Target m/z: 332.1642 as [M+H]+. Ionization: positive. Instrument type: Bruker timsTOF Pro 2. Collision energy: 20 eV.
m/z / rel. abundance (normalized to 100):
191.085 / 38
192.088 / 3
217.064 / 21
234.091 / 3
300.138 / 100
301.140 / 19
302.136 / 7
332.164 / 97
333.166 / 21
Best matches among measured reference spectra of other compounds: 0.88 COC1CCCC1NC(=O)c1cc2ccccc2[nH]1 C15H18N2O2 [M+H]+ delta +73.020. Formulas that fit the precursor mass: C14H25N3O4S (+1.0 ppm), C9H26ClN7O2S (+3.6 ppm), C10H24F2N5O3P (-4.7 ppm), C10H27ClN5O3P (+8.8 ppm), C17H27ClFNS (+9.8 ppm); 44 CHNOPSFCl formulas within 10 ppm. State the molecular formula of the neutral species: C14H25N3O4S. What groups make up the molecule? methoxy, sulfonamide, urea, pyrrolidine. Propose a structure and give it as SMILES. COC1CCCC1NC(=O)N1CCC(N2CCCS2(=O)=O)C1. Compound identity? rac-3-(1,1-dioxo-1lambda6,2-thiazolidin-2-yl)-N-[(1R,2R)-2-methoxycyclopentyl]pyrrolidine-1-carboxamide.
